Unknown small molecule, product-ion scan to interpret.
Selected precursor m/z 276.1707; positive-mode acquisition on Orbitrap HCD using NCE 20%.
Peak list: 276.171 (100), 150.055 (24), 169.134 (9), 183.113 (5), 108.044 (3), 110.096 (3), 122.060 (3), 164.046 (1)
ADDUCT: [M+H]+
FORMULA: C15H21N3O2
SMILES: O=C(COCc1ccccn1)NC12CCCC1NCC2
